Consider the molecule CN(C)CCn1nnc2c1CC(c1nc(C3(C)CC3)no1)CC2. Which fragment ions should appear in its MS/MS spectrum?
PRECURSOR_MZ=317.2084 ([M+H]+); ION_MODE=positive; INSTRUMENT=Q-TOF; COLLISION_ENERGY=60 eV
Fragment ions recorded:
- INTENSE (above 30% of base peak): 72.0810
- MODERATE (5-30%): 70.0653, 77.0389, 79.0544, 80.0497, 91.0540, 94.0653, 103.0546, 108.0805, 118.0653, 120.0812, 122.0967
